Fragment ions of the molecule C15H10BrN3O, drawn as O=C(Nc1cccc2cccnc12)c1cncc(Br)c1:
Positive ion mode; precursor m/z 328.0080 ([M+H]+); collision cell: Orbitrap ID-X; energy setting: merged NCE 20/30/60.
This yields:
128.0493 = 24%; 146.0599 = 10%; 155.9442 = 20%; 173.9548 = 22%; 183.9391 = 18%; 231.0792 = 3%; 309.9974 = 100%; 328.0078 = 54%
